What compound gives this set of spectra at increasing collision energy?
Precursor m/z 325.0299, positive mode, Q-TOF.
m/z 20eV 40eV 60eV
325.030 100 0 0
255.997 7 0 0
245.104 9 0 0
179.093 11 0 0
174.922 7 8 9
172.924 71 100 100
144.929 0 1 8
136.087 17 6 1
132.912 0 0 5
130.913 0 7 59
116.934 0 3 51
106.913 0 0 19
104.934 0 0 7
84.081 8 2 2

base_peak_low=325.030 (C12H14BrN4O2+); base_peak_high=172.924 (C5H2BrO2+)
adduct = [M+H]+
fragments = 179.093 C8H11N4O+, 172.924 C5H2BrO2+, 136.087 C7H10N3+, 116.934 C3H2Br+
formula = C12H13BrN4O2
smiles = O=C(c1ccoc1Br)N1CCCCC1c1nc[nH]n1
name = 1-(2-bromofuran-3-carbonyl)-2-(1H-1,2,4-triazol-3-yl)piperidine
